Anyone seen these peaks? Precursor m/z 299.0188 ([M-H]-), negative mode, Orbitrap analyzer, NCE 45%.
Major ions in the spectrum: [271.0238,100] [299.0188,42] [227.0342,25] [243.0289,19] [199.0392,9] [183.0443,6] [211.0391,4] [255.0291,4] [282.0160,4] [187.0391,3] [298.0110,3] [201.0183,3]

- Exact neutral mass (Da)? 300.0270
- Which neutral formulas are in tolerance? C9H9FN6OS2 (-0.8 ppm), C10H17ClO4S2 (+1.3 ppm), C11H12F4OS2 (-1.6 ppm), C13H10F2O4S (-2.4 ppm), C15H8O7 (-3.1 ppm); 35 CHNOPSFCl formulas within 5 ppm
- Anyone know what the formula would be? C15H8O7
- Can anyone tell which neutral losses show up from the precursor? CO (carbon monoxide) to 271.0238
- How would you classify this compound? Phenylpropanoids and polyketides / Isoflavonoids
- Biosynthetic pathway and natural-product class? Shikimates and Phenylpropanoids; Isoflavonoids
- Title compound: Demethylwedelolactone
- Suggested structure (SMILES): O=c1oc2cc(O)cc(O)c2c2oc3cc(O)c(O)cc3c12
